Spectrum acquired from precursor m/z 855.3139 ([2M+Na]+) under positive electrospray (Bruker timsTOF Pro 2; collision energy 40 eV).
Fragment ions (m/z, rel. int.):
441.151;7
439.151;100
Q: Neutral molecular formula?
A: C21H25ClN4O3
Q: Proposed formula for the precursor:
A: C42H50Cl2N8NaO6+
